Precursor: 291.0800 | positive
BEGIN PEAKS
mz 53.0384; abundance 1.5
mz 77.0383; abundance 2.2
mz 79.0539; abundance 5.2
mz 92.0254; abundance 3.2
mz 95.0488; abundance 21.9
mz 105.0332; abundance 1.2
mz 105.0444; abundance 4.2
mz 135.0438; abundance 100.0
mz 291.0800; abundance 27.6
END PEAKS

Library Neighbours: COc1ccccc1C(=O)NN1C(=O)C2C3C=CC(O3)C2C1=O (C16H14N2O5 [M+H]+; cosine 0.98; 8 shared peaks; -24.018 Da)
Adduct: [M+H]+
Formula: C14H14N2O3S
Fragments: 135.0438 C8H7O2+; 95.0488 C6H7O+; 92.0254 C6H4O+; 79.0539 C6H7+
Diagnostic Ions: 135.0438 = methylenedioxybenzyl or methoxybenzoyl, 77.0383 = phenyl
Groups: amide; methoxy; benzene ring; thiazole
Smiles: COc1ccccc1C(=O)Nc1nc2c(s1)COCC2
Instrument: Orbitrap ID-X
Collision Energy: merged NCE 20/30/60
